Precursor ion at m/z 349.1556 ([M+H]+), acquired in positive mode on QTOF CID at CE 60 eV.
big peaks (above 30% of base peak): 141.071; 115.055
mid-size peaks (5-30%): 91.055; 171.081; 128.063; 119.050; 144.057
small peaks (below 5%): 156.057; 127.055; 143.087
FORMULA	C21H20N2O3
SMILES	COc1ccc2ccccc2c1CNC(=O)NC1COc2ccccc21
NAME	3-(2,3-dihydro-1-benzofuran-3-yl)-1-[(2-methoxynaphthalen-1-yl)methyl]urea
